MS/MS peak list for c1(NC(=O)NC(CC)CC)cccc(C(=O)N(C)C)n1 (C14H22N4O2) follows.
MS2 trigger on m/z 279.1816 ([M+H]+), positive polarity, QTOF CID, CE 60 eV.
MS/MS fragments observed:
peaks:
  - [91.0294, 6, "C5H3N2+"]
  - [93.0450, 100, "C5H5N2+"]
  - [119.0245, 6, "C6H3N2O+"]
